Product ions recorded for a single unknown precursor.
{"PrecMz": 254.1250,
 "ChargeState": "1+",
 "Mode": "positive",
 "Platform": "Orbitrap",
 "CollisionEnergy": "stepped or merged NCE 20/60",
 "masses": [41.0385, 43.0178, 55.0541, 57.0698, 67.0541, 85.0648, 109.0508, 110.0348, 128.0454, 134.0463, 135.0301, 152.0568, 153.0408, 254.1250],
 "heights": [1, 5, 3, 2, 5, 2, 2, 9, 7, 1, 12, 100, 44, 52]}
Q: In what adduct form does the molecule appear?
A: [M+H]+
Q: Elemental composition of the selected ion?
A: C10H16N5O3+
Q: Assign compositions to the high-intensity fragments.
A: 152.0568 C5H6N5O+; 135.0301 C5H3N4O+; 67.0541 C5H7+; 55.0541 C4H7+; 43.0178 C2H3O+
Q: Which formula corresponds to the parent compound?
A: C10H15N5O3
Q: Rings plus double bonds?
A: 6
Q: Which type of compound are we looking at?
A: Organoheterocyclic compounds / Imidazopyrimidines
Q: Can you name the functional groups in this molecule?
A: alcohol, aniline nitrogen, imidazole, pyrimidine
Q: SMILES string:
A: Nc1nc(=O)c2ncn(CC(CO)CCO)c2[nH]1
Q: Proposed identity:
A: Omaciclovir
